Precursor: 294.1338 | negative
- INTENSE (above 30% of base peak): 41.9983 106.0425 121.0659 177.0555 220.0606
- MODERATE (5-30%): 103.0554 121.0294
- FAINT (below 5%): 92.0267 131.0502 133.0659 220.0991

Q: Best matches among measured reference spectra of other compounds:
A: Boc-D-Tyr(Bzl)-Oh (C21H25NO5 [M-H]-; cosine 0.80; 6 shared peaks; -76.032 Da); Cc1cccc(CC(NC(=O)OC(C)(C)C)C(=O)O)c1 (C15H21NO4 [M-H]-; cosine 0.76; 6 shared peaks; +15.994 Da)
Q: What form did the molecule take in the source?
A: [M-H]-
Q: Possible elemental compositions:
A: C16H22FNOS (+1.6 ppm), C15H21NO5 (-3.0 ppm), C11H17F4N5 (-3.2 ppm); 7 CHNOPSFCl formulas within 5 ppm
Q: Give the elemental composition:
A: C15H21NO5
Q: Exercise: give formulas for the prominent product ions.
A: 220.0606 C11H10NO4-, 177.0555 C10H9O3-, 133.0659 C9H9O-, 121.0659 C8H9O-, 106.0425 C7H6O-, 103.0554 C8H7-, 41.9983 CNO-
Q: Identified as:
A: Boc-3-Methoxy-L-Phenylalanine
Q: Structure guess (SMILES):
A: COc1cccc(CC(NC(=O)OC(C)(C)C)C(=O)O)c1
Q: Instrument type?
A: Orbitrap ID-X, MSn scans merged into one pseudo-MS2
Q: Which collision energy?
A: stepped or merged NCE 15/20/40/60
